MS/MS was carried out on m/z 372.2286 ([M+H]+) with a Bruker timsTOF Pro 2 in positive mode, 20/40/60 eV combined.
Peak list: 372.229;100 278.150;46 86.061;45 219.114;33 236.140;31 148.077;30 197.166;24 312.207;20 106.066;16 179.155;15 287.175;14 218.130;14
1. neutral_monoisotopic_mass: 371.2209
2. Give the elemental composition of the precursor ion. C21H30N3O3+
3. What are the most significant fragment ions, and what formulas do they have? 278.150 C14H20N3O3+; 219.114 C12H15N2O2+; 197.166 C11H21N2O+; 148.077 C9H10NO+; 86.061 C4H8NO+
4. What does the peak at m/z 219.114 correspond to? C12H15N2O2+
5. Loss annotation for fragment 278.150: C7H10
6. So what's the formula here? C21H29N3O3
7. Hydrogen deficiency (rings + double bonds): 9
8. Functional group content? amide; benzene ring; piperazine
9. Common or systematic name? N-[3-(2-{1-acetyl-1,4-diazaspiro[5.5]undecan-4-yl}-2-oxoethyl)phenyl]acetamide
10. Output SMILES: c1ccc(CC(=O)N2CCN(C(C)=O)C3(CCCCC3)C2)cc1NC(C)=O
